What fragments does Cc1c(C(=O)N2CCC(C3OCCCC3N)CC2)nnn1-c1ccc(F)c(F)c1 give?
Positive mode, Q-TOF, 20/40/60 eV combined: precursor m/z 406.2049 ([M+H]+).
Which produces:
DOMINANT (30-100%): [196.057 406.206 [C20H26F2N5O2+]]
INTERMEDIATE (5-30%): [82.065 [C5H8N+] 113.020 [C6H3F2+] 153.039 154.047 166.047 166.123 168.062 168.139 [C10H18NO+] 183.150 [C10H19N2O+] 185.166 [C10H21N2O+] 194.042 211.145 [C11H19N2O2+] 361.173 389.179 [C20H23F2N4O2+]]
